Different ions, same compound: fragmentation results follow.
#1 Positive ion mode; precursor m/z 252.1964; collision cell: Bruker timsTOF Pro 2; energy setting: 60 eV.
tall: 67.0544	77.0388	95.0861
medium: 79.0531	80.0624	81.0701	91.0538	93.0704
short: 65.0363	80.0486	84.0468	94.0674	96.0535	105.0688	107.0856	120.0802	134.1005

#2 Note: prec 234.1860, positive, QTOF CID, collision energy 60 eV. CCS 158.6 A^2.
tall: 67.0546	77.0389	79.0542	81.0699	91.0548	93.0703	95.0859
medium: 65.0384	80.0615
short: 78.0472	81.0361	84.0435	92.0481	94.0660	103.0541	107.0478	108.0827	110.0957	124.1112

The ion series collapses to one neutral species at 251.1891 from 252.1964 as [M+H]+, 251.1893 from 234.1860 as [M+H-H2O]+.
Empirical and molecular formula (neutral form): C15H25NO2. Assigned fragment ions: from the [M+H-H2O]+ precursor, 95.0859 C7H11+; 81.0699 C6H9+; 79.0542 C6H7+; 77.0389 C6H5+; 67.0546 C5H7+. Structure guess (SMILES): O=C(CC1=CCCCC1)NCC1CCCC(O)C1. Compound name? 2-(cyclohex-1-en-1-yl)-N-[(3-hydroxycyclohexyl)methyl]acetamide.
